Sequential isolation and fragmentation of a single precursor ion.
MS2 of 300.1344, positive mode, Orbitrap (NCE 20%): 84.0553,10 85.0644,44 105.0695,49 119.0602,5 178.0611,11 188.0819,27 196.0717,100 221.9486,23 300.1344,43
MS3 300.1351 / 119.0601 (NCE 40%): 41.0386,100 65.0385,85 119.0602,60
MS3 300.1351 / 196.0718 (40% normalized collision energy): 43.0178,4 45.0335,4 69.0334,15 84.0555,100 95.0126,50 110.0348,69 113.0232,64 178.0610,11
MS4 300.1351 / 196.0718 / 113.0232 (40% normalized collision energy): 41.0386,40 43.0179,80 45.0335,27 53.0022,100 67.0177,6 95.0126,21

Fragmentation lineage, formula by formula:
C16H18N3O3+, minus C8H8 gives C8H10N3O3+, minus C3H5N3 gives C5H5O3+
ADDUCT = [M+H]+
FORMULA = C16H17N3O3
SMILES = CC(c1ccccc1)n1ccc(NC(=O)C2(C(=O)O)CC2)n1
